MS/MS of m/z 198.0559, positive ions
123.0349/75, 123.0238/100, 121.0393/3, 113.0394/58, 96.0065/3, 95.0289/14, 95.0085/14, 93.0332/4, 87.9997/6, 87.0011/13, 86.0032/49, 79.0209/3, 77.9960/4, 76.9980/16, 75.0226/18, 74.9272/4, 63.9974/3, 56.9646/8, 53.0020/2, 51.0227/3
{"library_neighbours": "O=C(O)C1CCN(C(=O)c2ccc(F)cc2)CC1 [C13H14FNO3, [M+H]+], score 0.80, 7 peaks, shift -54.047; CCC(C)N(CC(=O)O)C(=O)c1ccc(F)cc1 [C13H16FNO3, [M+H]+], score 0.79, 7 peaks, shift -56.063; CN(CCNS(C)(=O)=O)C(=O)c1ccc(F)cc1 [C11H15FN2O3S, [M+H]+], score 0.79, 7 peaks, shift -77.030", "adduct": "[M+H]+", "neutral_mass": "197.0488", "candidate_formulas": "C7H10F3NS (+0.1 ppm), C6H13Cl2N3 (-0.1 ppm), C9H8FNO3 (-1.0 ppm), C12H7NO2 (+4.8 ppm); 6 CHNOPSFCl formulas within 5 ppm", "formula": "C9H8FNO3", "fragments": "123.0238 C7H4FO+; 95.0289 C6H4F+; 75.0226 C6H3+", "smiles": "O=C(O)CNC(=O)c1ccccc1F", "instrument": "Orbitrap ID-X", "collision_energy": "NCE 60%"}
